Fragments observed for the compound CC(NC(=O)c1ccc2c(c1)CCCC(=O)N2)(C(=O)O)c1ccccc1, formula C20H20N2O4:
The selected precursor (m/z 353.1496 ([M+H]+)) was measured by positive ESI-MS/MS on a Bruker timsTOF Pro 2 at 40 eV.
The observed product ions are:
116.062(6)
117.070(4)
144.057(7)
145.065(4)
160.076(6)
171.044(5)
188.071(100)
Collision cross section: 189.6
